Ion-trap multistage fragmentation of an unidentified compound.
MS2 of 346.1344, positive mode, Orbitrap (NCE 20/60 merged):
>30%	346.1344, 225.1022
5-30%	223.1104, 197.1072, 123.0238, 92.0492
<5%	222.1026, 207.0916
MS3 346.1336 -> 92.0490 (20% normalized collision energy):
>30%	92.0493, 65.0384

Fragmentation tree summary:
C21H17FN3O+ -(C15H11FN2O)-> C6H6N+
ADDUCT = [M+H]+
FORMULA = C21H16FN3O
SMILES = c1cc(NC(=O)c2ccccc2F)c(C)cc1-c1nc2ccccc2[nH]1
